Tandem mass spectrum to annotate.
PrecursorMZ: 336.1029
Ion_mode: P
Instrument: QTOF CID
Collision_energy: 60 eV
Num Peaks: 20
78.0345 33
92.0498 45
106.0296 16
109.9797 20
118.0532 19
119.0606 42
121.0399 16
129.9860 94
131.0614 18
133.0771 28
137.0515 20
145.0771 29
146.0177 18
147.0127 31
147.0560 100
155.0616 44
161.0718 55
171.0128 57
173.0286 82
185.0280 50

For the [M+H]+ case the neutral comes to 336.1029 - 1.0073 = 335.0956 Da.
Taking C15H15ClFN5O from the 76 candidates at 10 ppm (+2.1 ppm error, RDBE 10).
Annotated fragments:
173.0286 C7H7ClFN2+, loss of C8H9N3O
171.0128 C7H5ClFN2+, loss of C8H11N3O
161.0718 C9H9N2O+, loss of C6H7ClFN3
147.0560 C8H7N2O+, loss of C7H9ClFN3
129.9860 C5H2ClFN+, loss of C10H14N4O
Identified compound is 2-[4-(5-chloro-3-fluoropyridin-2-yl)piperazin-1-yl]pyridine-3-carboxamide; C15H15ClFN5O; NC(=O)c1cccnc1N1CCN(c2ncc(Cl)cc2F)CC1
